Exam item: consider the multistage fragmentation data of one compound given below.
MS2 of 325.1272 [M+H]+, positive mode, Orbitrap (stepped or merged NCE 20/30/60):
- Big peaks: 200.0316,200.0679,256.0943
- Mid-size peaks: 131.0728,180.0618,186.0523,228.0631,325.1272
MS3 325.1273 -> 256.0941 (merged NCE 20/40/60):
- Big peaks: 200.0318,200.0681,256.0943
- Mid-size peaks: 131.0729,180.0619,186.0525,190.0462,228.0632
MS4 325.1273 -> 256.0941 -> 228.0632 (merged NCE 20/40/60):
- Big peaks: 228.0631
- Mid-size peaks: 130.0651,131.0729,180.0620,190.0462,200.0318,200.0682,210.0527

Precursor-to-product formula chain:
C15H16F3N4O+ -(C2H3N3)-> C13H13F3NO+ -(C2H4)-> C11H9F3NO+
{"formula": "C15H15F3N4O", "smiles": "O=C(CCn1ccnn1)N1CCCc2cc(C(F)(F)F)ccc21"}
